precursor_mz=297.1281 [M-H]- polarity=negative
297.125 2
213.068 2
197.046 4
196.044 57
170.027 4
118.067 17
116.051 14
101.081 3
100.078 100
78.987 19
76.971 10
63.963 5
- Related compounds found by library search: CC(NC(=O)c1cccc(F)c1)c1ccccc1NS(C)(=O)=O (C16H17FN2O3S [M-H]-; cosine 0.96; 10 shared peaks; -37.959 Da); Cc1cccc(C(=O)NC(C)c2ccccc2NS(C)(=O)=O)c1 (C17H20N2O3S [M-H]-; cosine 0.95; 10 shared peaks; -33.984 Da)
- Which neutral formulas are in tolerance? C14H22N2O3S (+0.9 ppm), C22H18O (-1.3 ppm), C15H23O4P (+6.6 ppm), C11H24Cl2N4O (+8.9 ppm); 33 CHNOPSFCl formulas within 10 ppm
- Which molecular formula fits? C14H22N2O3S
- Major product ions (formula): 196.044 C9H10NO2S-; 100.078 C5H10NO-; 78.987 CH3O2S-
- In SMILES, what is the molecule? CCC(C)C(=O)NC(C)c1ccccc1NS(C)(=O)=O
- Name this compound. N-[1-(2-methanesulfonamidophenyl)ethyl]-2-methylbutanamide
- MS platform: Bruker timsTOF Pro 2
- Which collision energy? 40 eV
- CCS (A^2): 169.9
